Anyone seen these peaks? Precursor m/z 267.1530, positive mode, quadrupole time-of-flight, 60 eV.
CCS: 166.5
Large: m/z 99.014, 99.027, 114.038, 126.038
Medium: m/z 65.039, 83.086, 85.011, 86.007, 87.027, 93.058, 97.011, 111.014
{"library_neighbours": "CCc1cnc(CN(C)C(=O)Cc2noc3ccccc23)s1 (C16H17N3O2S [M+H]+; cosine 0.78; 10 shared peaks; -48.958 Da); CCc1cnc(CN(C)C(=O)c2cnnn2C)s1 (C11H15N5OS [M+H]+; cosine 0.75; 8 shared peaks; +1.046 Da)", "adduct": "[M+H]+", "formula": "C14H22N2OS", "fragments": "126.038 C6H8NS+, 114.038 C5H8NS+, 99.014 C4H5NS+", "groups": "amide, thiazole", "smiles": "CCc1cnc(CN(C)C(=O)CC2CCCC2)s1"}
